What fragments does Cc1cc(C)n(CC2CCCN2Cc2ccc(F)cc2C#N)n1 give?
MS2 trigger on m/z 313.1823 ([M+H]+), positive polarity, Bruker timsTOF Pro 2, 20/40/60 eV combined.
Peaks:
high (over 30%)	134.0406 [C8H5FN+], 217.1145 [C13H14FN2+]
mid (5 to 30%)	107.0294 [C7H4F+], 313.1830 [C18H22FN4+]
low (up to 5%)	163.0672 [C9H8FN2+]
CCS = 168.5
